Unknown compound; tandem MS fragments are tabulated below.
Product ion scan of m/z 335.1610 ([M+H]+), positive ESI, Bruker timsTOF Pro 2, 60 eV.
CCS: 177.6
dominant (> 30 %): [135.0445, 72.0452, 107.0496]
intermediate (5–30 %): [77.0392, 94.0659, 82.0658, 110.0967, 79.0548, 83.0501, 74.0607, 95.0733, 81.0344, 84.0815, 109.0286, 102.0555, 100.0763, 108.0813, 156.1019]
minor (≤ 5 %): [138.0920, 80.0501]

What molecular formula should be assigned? C17H22N2O5
Compound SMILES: CN(C)C(=O)C1CCC(CNC(=O)C2COc3ccccc3O2)O1
